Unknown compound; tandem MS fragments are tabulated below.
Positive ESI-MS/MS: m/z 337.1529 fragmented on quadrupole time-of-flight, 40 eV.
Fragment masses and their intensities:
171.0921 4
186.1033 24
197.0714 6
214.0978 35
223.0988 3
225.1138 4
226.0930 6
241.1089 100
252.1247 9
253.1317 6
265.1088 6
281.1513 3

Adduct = [M+H]+
Neutral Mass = 336.1447
Precursor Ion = C16H17N8O+
Fragments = 241.1089 C13H13N4O+; 225.1138 C13H13N4+; 223.0988 C13H11N4+
Formula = C16H16N8O
Rdbe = 13
Groups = benzene ring, pyrazole, pyrimidine
Smiles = Cc1cc(C)cc(-n2ncc3c(=O)n(Cc4nnn(C)n4)cnc32)c1
